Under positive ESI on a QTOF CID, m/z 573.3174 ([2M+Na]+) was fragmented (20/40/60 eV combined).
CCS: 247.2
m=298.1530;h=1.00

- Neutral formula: C15H21N3O2
